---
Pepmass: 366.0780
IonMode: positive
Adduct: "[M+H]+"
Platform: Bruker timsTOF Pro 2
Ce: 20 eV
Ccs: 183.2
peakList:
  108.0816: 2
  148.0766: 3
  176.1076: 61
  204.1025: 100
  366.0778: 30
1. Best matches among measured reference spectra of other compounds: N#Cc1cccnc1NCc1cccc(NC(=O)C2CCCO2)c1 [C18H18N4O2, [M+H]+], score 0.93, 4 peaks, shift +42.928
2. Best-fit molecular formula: C17H17Cl2N3O2
3. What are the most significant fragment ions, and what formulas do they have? 204.1025 C12H14NO2+; 176.1076 C11H14NO+; 148.0766 C9H10NO+
4. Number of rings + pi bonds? 10
5. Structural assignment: c1cc(CNc2ncc(Cl)cc2Cl)cc(NC(=O)C2CCCO2)c1
